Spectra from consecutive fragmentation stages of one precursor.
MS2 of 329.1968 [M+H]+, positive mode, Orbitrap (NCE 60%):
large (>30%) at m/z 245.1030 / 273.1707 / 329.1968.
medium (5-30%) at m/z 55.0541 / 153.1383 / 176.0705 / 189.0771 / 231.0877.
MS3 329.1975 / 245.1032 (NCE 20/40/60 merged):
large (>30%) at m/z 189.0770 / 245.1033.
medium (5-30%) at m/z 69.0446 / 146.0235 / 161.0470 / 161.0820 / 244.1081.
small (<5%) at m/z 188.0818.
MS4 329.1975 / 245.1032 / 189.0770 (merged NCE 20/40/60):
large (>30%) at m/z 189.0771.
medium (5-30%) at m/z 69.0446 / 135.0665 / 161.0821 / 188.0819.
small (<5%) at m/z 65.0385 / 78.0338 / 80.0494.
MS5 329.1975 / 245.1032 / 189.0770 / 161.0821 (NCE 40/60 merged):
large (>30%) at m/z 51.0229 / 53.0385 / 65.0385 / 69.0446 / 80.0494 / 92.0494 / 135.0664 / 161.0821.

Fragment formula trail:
C18H25N4O2+, minus C6H12 gives C12H13N4O2+, minus C3H4O gives C9H9N4O+, minus CO gives C8H9N4+
1. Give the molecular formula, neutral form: C18H24N4O2
2. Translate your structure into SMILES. CC1CCN(c2nnc(-c3ccc4c(c3)OCCO4)n2C)CC1C
